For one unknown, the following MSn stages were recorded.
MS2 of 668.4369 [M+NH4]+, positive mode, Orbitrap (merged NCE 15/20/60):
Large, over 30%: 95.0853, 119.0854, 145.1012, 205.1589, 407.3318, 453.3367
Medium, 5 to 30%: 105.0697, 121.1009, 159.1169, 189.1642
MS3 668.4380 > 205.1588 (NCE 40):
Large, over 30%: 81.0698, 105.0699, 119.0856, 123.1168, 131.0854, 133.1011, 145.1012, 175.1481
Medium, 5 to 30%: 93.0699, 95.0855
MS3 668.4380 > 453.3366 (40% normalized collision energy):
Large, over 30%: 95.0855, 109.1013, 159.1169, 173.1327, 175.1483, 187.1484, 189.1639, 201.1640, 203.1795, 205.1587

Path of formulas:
C36H62NO10+ -(C22H41NO9)-> C14H21O+
C36H62NO10+ -(C6H17NO7)-> C30H45O3+
1. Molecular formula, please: C36H58O10
2. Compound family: Terpene glycosides
3. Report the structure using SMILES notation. C12=CCC3C4(C)CC(O)C(O)C(C)(CO)C4CCC3(C)C1(C)CCC1(C(=O)OC3OC(CO)C(O)C(O)C3O)CCC(C)(C)CC21
4. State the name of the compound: Arjunglucoside II
5. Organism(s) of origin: Combretum quadrangulare, Terminalia engleri, Terminalia chebula, Quercus serrata and 3 more
